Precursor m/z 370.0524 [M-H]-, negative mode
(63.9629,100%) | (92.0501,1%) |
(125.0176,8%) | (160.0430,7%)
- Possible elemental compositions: C16H18ClNO5S (+0.7 ppm), C18H9N7OS (+2.0 ppm), C19H14FNO4S (-8.3 ppm), C10H16ClF2N7S2 (+8.5 ppm); 150 CHNOPSFCl formulas within 10 ppm
- MolecularFormula: C16H18ClNO5S
- Any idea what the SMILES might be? O=C(O)C1CCS(=O)(=O)C12CN(C(=O)CCc1ccccc1Cl)C2
- MS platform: Bruker timsTOF Pro 2
- CE: 60 eV
- Collision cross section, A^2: 180.0
